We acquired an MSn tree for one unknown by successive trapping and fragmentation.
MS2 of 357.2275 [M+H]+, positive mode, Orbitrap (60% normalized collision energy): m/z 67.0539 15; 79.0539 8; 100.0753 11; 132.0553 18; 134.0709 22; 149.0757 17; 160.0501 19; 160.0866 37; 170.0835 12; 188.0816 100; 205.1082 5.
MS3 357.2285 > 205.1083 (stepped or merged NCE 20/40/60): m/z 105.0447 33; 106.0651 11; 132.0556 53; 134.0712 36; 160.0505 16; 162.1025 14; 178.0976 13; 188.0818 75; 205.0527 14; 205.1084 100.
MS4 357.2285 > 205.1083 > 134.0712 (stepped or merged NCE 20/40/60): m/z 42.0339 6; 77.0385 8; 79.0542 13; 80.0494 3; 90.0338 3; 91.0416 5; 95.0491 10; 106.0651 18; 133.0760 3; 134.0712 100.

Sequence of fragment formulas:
C20H29N4O2+ -(C10H16O)-> C10H13N4O+ -(C3H5NO)-> C7H8N3+
Question: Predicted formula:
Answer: C20H28N4O2
Question: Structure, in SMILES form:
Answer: CCn1ncc2cc(C(=O)NC3CCC4(CCOCC4)CC3)c(C)nc21
